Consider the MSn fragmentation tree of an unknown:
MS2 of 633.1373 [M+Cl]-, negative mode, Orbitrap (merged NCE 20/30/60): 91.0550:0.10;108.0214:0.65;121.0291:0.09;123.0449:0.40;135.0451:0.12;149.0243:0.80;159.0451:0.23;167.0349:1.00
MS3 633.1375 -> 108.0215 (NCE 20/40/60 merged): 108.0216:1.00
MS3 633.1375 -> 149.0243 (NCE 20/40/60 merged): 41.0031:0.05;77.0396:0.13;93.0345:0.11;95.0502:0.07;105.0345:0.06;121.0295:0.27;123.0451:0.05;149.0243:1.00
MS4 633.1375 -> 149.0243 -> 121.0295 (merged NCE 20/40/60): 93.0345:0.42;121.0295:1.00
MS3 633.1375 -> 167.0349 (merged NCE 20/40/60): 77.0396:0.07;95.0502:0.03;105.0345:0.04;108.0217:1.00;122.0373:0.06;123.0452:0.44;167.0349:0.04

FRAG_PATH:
C30H30ClO13- -(C24H26ClO11)-> C6H4O2-
C30H30ClO13- -(C22H25ClO10)-> C8H5O3- -(CO)-> C7H5O2-
C30H30ClO13- -(C22H23ClO9)-> C8H7O4-
Q: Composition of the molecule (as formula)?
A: C30H30O13
Q: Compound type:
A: Saccharolipids
Q: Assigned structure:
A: O=C1C=CC(O)(CC(=O)OCC2OC(OC(=O)CC3(O)C=CC(=O)C=C3)C(OC(=O)Cc3ccccc3)C(O)C2O)C=C1
Q: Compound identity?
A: Jacaglabroside b
